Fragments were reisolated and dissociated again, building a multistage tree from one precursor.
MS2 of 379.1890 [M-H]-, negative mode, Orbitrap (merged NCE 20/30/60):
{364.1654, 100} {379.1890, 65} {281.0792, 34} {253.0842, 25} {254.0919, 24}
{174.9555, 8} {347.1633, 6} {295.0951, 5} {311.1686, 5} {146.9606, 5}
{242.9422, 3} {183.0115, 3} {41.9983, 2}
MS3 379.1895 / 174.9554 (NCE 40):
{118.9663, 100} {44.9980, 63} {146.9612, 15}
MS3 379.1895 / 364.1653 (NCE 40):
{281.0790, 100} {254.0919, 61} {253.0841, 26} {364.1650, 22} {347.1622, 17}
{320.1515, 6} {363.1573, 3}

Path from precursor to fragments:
C20H23N6O2-, minus CH3 gives C19H20N6O2-
Top-ranked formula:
C20H24N6O2
What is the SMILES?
COc1ccc(Nc2ncnc3c2cnn3C)cc1NC(=O)C1CCCCC1
